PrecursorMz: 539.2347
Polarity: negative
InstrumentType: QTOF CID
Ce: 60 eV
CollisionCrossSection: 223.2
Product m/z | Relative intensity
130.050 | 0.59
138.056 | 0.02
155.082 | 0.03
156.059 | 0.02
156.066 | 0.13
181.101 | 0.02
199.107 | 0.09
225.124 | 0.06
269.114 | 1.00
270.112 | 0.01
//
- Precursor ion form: [2M-H]-
- Formula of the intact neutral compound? C12H18N2O5
- Formula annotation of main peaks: 269.114 C12H17N2O5-; 225.124 C11H17N2O3-; 199.107 C9H15N2O3-; 156.066 C7H10NO3-; 130.050 C5H8NO3-
- Best-matching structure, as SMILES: CCN1CC(C(=O)N2CCOC(C(=O)O)C2)CC1=O
- Library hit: 4-(1-ethyl-5-oxopyrrolidine-3-carbonyl)morpholine-2-carboxylic acid
